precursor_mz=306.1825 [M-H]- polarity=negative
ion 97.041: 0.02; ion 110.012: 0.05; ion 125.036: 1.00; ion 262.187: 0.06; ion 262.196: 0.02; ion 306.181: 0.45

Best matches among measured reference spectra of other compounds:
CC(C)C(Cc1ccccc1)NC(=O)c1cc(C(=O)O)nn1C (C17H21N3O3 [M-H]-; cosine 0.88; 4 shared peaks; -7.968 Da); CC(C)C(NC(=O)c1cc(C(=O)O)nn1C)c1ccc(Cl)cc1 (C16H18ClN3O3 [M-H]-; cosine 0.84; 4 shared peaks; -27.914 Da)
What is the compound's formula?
C16H25N3O3
Assign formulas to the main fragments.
125.036 C5H5N2O2-, 110.012 C4H2N2O2-
How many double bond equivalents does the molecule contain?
6
Canonical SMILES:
OC(=O)c1cc(C(=O)NC2CCCC2CCC(C)C)n(C)n1
Instrument:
Bruker timsTOF Pro 2
Collision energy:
20 eV
Collision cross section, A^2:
187.8
